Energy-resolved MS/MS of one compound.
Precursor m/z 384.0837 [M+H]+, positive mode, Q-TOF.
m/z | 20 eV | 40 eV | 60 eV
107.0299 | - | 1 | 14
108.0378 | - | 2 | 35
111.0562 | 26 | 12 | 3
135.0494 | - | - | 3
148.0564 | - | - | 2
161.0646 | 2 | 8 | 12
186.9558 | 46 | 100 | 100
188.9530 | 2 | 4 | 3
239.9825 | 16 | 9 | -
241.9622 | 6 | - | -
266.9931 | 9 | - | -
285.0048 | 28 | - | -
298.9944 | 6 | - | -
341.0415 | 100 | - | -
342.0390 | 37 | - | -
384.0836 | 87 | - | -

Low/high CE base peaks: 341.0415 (C13H15BrFN4O+) / 186.9558 (C7H5BrF+).
Fragments	342.0390 C12H14BrFN5O+; 341.0415 C13H15BrFN4O+; 239.9825 C10H8BrFN+; 186.9558 C7H5BrF+; 108.0378 C7H5F+; 107.0299 C7H4F+
Formula	C15H19BrFN5O
Smiles	CC(C)N(Cc1cc(Br)ccc1F)C(=O)c1cn(CCN)nn1
Name	1-(2-aminoethyl)-N-[(5-bromo-2-fluorophenyl)methyl]-N-(propan-2-yl)-1H-1,2,3-triazole-4-carboxamide
